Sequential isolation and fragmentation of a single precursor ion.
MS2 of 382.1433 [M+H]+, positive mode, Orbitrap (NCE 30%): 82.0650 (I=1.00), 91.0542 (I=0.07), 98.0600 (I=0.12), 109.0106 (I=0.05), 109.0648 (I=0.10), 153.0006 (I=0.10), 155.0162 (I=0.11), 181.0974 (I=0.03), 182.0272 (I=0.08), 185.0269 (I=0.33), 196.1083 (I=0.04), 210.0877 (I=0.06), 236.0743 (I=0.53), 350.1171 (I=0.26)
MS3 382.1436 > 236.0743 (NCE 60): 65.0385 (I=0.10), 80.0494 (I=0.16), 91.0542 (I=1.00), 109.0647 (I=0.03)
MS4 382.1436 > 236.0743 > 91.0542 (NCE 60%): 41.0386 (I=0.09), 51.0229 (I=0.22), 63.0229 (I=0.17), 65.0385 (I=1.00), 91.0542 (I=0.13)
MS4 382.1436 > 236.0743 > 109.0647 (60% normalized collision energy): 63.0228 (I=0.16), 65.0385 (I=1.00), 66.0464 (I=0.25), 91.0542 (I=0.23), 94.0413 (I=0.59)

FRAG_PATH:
C17H24N3O5S+ -(C5H10N2O3)-> C12H14NO2S+ -(C5H7NO2S)-> C7H7+
C17H24N3O5S+ -(C5H10N2O3)-> C12H14NO2S+ -(C5H5NOS)-> C7H9O+
1. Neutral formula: C17H23N3O5S
2. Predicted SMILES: C1(C)(C2CCN(S(=O)(=O)c3ccccc3COC)CC2)NC(=O)NC1=O
